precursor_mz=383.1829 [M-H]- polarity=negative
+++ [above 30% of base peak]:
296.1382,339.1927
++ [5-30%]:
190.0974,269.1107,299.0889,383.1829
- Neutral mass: 384.1910
- Which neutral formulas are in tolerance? C15H29FN2O8 (-1.6 ppm), C19H24N6O3 (-2.1 ppm), C18H32Cl2F2N2 (-2.3 ppm), C19H26F6O (+3.6 ppm); 40 CHNOPSFCl formulas within 5 ppm
- Identify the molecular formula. C19H24N6O3
- Canonical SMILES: CCn1c(N2CCC(c3nc(C(C)C)no3)CC2)nc2cc(C(=O)O)cnc21
- Instrument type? Orbitrap ID-X
- Energy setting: NCE 30%
